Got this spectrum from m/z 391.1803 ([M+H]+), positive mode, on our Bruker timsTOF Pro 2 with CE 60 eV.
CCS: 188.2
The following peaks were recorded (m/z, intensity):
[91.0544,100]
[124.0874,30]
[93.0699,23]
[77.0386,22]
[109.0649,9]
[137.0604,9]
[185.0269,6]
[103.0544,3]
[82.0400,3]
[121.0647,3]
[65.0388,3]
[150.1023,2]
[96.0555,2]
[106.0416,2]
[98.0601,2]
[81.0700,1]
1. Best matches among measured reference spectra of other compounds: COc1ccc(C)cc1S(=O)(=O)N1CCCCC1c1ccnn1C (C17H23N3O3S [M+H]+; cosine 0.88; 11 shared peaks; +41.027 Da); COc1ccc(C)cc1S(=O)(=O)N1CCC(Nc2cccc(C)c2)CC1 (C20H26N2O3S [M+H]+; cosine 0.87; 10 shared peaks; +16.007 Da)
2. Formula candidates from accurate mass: C11H28ClFN8O2S (+0.4 ppm), C19H26N4O3S (+1.2 ppm), C13H28F2N4O5S (-4.7 ppm); 105 CHNOPSFCl formulas within 10 ppm
3. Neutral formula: C19H26N4O3S
4. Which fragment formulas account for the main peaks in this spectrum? 124.0874 C6H10N3+; 93.0699 C7H9+; 91.0544 C7H7+
5. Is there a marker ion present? 77.0386 = phenyl
6. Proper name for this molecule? 1-(2-methoxy-5-methylbenzenesulfonyl)-2-{5H,6H,7H,8H-[1,2,4]triazolo[4,3-a]pyridin-3-yl}piperidine
7. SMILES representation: COc1ccc(C)cc1S(=O)(=O)N1CCCCC1c1nnc2n1CCCC2
